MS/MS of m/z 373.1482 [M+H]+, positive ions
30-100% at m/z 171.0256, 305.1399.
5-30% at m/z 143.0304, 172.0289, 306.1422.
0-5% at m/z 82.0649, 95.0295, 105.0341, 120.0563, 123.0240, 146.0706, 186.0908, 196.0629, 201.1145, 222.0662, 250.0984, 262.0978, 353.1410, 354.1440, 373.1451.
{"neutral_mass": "372.1398", "candidate_formulas": "C19H18F2N4O2 (+3.1 ppm), C14H18F6N4O (+6.6 ppm), C15H27Cl2FN2O3 (+7.1 ppm), C11H26ClN6O4P (-8.7 ppm); 100 CHNOPSFCl formulas within 10 ppm", "formula": "C19H18F2N4O2", "fragments": "353.1410 C19H18FN4O2+; 305.1399 C18H17N4O+; 171.0256 C8H5F2O2+; 143.0304 C7H5F2O+; 95.0295 C6H4F+", "rdbe": "12", "groups": "amide, benzene ring, pyridine, piperidine", "smiles": "O=C(c1cccc(OC(F)F)c1)N1CCC(c2nnc3ccccn23)CC1", "instrument": "Bruker timsTOF Pro 2", "collision_energy": "40 eV", "ccs": "178.9"}
